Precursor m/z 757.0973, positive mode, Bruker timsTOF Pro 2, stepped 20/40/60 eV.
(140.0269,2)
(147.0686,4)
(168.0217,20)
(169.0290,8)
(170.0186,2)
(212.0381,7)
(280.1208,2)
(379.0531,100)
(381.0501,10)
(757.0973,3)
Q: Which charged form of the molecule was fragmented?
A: [2M+H]+
Q: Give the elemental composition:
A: C17H15ClN2O4S
Q: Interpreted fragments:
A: 212.0381 C9H10NO3S+, 168.0217 C8H7ClNO+
Q: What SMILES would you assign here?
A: O=C1NCCc2ccc(S(=O)(=O)N3CCOc4ccc(Cl)cc43)cc21
